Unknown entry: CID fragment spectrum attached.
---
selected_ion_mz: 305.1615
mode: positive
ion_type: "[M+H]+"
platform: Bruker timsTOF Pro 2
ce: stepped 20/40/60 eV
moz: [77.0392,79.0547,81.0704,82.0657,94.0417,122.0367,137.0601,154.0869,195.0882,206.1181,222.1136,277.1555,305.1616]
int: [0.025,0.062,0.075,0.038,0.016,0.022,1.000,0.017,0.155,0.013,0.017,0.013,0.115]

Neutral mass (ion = [M+H]+): 305.1615 - 1.0073 = 304.1542 Da.
20 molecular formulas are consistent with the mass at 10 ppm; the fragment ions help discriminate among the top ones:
C12H21FN4O4 -1.5 ppm, 99%
C15H20N4O3 +2.2 ppm, 100%
C10H21ClN8O +5.1 ppm, 100%
C9H21N8O2P +5.6 ppm, 100%
C10H18F2N8O -9.7 ppm, 99%
Equal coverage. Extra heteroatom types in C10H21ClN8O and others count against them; C15H20N4O3 stands (+2.2 ppm, RDBE 8).
Working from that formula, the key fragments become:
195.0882 C8H11N4O2+, loss of C7H10O
137.0601 C8H9O2+, loss of C7H12N4O
82.0657 C5H8N+, loss of C10H13N3O3
81.0704 C6H9+, loss of C9H12N4O3
79.0547 C6H7+, loss of C9H14N4O3
Fragment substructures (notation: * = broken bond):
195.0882 *C(=O)N1CCC(O)(Cn2ccnn2)C1
137.0601 *C(=O)c1cc(C)c(CC)o1
Solution: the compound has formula C15H20N4O3 and SMILES CCc1oc(C(=O)N2CCC(O)(Cn3ccnn3)C2)cc1C.
